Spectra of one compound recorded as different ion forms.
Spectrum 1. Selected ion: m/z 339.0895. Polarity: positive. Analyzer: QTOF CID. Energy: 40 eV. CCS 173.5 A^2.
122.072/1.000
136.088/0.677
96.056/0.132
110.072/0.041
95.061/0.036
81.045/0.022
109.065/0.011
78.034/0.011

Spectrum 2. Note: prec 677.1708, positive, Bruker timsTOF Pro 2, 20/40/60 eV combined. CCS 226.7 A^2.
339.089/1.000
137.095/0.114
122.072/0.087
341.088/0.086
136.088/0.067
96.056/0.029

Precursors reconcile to 338.0822 from 339.0895 as [M+H]+; 338.0818 from 677.1708 as [2M+H]+.
1. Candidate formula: C15H13F3N4S
2. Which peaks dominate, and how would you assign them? from the [2M+H]+ precursor, 339.089 C15H14F3N4S+; 136.088 C7H10N3+; 122.072 C6H8N3+
3. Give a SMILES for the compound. Cc1nnc(CSc2ccc(C#N)c(C(F)(F)F)c2)n1C1CC1
4. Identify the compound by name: 4-{[(4-cyclopropyl-5-methyl-4H-1,2,4-triazol-3-yl)methyl]sulfanyl}-2-(trifluoromethyl)benzonitrile
